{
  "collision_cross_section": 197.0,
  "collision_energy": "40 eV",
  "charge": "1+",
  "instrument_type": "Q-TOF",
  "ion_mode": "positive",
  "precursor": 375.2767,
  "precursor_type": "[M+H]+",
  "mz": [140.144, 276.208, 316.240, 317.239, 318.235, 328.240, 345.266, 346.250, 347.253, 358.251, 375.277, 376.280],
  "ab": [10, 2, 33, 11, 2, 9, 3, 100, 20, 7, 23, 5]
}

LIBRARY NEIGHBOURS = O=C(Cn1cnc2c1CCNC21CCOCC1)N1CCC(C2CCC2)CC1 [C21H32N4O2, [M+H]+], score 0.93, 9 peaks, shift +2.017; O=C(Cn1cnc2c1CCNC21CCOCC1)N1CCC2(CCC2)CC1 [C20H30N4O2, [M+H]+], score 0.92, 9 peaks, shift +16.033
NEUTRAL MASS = 374.2682
CANDIDATE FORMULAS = C21H34N4O2 (+3.3 ppm), C21H42OS2 (+4.6 ppm), C16H35ClN8 (+5.6 ppm), C14H31FN10O (+7.5 ppm); 17 CHNOPSFCl formulas within 10 ppm
FORMULA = C21H34N4O2
FRAGMENTS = 358.251 C21H32N3O2+; 346.250 C20H32N3O2+; 345.266 C20H33N4O+; 328.240 C20H30N3O+; 316.240 C19H30N3O+; 140.144 C9H18N+
NEUTRAL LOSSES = H3N (ammonia) to 358.251, CH2O (formaldehyde) to 345.266
SMILES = CC(C)C1CCCCCN1C(=O)Cn1cnc2c1CCNC21CCOCC1
